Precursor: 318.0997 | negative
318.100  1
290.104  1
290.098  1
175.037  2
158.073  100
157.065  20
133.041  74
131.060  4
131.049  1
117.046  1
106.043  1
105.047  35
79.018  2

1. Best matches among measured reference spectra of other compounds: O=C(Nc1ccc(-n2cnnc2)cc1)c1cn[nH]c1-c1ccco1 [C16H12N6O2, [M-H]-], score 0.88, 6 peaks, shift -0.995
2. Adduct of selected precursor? [M-H]-
3. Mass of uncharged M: 319.1069
4. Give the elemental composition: C17H13N5O2
5. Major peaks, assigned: 158.073 C9H8N3-; 133.041 C7H5N2O-; 105.047 C6H5N2-
6. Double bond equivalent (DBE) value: 14
7. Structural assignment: c1nccn1-c1ccc(NC(=O)c2cn[nH]c2-c2ccco2)cc1
8. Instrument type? Bruker timsTOF Pro 2
9. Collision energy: 40 eV
10. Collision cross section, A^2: 179.9
